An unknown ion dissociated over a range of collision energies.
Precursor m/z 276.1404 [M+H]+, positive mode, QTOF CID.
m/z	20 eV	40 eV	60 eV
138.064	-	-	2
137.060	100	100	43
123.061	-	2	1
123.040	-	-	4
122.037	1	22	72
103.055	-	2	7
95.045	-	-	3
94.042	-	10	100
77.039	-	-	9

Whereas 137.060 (C8H9O2+) is the most intense fragment under gentle conditions, 94.042 (C6H6O+) prevails under harsh ones.
- Major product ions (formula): 137.060 C8H9O2+; 122.037 C7H6O2+; 94.042 C6H6O+
- What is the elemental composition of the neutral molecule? C16H18FNO2
- Assigned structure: COc1ccc(CNC(C)c2ccccc2F)cc1O
